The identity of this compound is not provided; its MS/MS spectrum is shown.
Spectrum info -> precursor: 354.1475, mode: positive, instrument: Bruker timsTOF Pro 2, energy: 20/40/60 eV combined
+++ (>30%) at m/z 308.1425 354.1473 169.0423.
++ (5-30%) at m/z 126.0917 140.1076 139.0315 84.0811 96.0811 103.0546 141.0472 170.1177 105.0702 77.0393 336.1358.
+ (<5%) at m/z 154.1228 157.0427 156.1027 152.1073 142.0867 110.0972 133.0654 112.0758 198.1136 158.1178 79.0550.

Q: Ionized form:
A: [M+H]+
Q: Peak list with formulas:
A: 308.1425 C17H23ClNO2+, 169.0423 C9H10ClO+, 140.1076 C8H14NO+, 139.0315 C8H8Cl+, 126.0917 C7H12NO+, 103.0546 C8H7+, 96.0811 C6H10N+, 84.0811 C5H10N+
Q: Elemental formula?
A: C18H24ClNO4
Q: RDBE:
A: 7
Q: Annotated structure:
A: Cc1cc(OCC(=O)N2CCCC(CCC(=O)O)C2)cc(C)c1Cl
